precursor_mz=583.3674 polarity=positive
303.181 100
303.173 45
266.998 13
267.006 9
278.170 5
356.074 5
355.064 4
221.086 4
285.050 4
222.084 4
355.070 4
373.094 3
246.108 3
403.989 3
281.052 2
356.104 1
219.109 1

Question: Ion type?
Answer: [2M+Na]+
Question: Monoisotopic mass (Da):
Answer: 280.1899
Question: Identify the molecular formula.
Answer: C14H24N4O2
Question: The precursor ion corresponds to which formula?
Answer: C28H48N8NaO4+
Question: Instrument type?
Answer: Bruker timsTOF Pro 2
Question: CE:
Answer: 40 eV
Question: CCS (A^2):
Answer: 231.2
